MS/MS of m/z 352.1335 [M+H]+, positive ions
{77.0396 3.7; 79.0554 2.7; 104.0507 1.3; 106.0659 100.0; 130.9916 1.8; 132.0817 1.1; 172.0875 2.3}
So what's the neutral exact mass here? 351.1253. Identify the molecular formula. C16H21N3O4S. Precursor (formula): C16H22N3O4S+. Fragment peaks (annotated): 106.0659 C7H8N+; 77.0396 C6H5+. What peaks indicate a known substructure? 77.0396 = phenyl. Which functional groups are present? carboxylic acid, aniline nitrogen, sulfonamide, benzene ring, imidazole. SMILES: CC(Cc1ccc(NS(=O)(=O)c2cn(C(C)C)cn2)cc1)C(=O)O. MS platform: Bruker timsTOF Pro 2. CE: 60 eV. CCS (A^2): 177.7.
